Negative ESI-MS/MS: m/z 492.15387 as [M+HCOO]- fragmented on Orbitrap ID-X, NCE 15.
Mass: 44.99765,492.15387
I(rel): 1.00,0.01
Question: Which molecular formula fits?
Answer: C18H24F3N5O3S
Question: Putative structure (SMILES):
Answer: C1(C(=O)N2CC3CN(c4nccc(C(F)(F)F)n4)CC3C2)CCN(S(C)(=O)=O)CC1
